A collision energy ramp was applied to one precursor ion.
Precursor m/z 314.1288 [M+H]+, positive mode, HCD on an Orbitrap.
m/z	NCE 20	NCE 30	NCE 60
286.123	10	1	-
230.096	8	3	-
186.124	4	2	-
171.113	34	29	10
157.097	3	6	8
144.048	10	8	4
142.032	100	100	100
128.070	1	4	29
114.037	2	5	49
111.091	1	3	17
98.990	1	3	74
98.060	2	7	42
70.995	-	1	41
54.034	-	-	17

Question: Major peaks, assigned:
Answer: 171.113 C8H15N2O2+, 128.070 C6H10NO2+, 111.091 C6H11N2+, 98.060 C5H8NO+, 54.034 C3H4N+
Question: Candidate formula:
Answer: C12H19N5O3S
Question: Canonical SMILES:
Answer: COC(=O)N1CCN(CCNC(=O)c2snnc2C)CC1
